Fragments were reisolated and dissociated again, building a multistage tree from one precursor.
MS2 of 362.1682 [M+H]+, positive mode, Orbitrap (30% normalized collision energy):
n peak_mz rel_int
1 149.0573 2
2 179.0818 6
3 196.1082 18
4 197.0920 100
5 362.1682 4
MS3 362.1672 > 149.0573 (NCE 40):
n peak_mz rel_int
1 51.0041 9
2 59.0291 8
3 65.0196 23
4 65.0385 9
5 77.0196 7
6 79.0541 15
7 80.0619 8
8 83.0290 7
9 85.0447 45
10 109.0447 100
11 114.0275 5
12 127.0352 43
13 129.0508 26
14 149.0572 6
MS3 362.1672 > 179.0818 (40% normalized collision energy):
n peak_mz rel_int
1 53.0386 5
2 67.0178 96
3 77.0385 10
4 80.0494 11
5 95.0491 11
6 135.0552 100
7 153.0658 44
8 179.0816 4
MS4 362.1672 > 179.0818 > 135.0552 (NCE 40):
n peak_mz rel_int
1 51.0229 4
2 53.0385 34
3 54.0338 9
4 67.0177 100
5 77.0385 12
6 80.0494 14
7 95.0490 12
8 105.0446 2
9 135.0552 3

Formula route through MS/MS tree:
C16H23F3N3O3+ -(C9H15N3O3)-> C7H8F3+
C16H23F3N3O3+ -(C7H12F3NO)-> C9H11N2O2+ -(C2H4O)-> C7H7N2O+
{"formula": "C16H22F3N3O3", "smiles": "CC1Cc2c(C(=O)NC3CCC(O)(C(F)(F)F)CC3)n[nH]c2C(C)O1"}
